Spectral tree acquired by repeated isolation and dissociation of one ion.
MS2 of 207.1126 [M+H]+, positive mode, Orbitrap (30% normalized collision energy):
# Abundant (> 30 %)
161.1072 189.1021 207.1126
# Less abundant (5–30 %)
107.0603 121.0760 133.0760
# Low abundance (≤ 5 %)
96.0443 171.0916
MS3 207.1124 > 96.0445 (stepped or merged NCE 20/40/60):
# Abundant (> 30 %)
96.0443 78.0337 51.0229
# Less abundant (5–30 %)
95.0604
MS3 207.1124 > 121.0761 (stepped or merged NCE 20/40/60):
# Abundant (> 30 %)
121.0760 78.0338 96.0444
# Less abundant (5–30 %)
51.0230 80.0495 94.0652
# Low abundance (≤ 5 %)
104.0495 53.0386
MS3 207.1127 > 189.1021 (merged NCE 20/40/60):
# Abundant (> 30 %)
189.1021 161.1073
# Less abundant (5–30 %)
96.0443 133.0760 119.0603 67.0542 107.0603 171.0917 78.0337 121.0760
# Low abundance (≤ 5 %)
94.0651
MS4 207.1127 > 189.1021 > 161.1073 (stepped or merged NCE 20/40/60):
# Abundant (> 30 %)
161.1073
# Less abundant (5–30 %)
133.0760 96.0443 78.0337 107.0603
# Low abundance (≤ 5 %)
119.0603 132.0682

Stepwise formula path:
C11H15N2O2+ -(C6H9NO)-> C5H6NO+
C11H15N2O2+ -(C4H6O2)-> C7H9N2+
C11H15N2O2+ -(H2O)-> C11H13N2O+ -(CO)-> C10H13N2+
Deduce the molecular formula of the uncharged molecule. C11H14N2O2
Please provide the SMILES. O=C(O)C1CCCN(c2ccccn2)C1
